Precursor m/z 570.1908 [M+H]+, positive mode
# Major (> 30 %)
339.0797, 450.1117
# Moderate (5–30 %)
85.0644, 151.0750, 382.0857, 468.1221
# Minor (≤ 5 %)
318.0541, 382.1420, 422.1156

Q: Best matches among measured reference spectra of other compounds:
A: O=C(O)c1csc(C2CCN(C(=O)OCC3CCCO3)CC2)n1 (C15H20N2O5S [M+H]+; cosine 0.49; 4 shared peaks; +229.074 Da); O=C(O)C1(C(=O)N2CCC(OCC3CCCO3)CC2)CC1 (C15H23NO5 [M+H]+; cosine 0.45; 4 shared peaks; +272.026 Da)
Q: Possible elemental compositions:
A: C25H33Cl2F4N3O3 (0.0 ppm), C24H34Cl2N7O3P (-0.5 ppm), C28H31N3O8S (+0.6 ppm), C21H36N3O11PS (+4.8 ppm), C34H24FN5O3 (-4.9 ppm); 274 CHNOPSFCl formulas within 5 ppm
Q: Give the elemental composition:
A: C28H31N3O8S
Q: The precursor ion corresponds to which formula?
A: C28H32N3O8S+
Q: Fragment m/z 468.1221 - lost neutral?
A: C5H10O2
Q: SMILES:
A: COc1ccccc1C(Cn1c(=O)n(C(C)(C)C(=O)O)c(=O)c2c(C)c(-c3ncco3)sc21)OC1CCOCC1
Q: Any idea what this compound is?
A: Firsocostat
Q: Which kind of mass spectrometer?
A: Orbitrap ID-X
Q: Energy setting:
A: NCE 20
